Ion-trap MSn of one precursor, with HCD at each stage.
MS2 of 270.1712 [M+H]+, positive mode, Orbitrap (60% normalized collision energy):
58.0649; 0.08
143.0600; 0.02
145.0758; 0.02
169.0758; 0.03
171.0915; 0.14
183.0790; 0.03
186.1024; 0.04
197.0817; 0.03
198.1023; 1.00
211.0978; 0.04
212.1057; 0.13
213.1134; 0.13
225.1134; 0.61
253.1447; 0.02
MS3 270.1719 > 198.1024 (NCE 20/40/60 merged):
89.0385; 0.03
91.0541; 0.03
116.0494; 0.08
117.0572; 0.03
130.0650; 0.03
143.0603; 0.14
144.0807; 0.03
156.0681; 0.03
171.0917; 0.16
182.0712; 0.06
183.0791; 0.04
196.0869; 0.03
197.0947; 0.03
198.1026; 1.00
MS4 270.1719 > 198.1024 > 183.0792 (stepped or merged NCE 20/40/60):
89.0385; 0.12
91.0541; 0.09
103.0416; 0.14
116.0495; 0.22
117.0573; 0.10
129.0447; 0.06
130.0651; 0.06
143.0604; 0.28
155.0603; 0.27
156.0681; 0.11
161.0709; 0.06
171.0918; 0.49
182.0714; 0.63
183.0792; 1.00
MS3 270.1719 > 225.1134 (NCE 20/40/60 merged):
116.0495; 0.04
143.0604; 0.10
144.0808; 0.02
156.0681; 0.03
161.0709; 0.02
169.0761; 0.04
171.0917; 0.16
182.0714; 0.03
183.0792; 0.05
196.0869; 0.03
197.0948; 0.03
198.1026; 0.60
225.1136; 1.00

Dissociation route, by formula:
C15H20N5+ -(C3H8N2)-> C12H12N3+ -(CH3)-> C11H9N3+
C15H20N5+ -(C2H7N)-> C13H13N4+
- Formula: C15H19N5
- SMILES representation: Cc1ccc2nc(NCCCN)c3ncc(C)n3c2c1
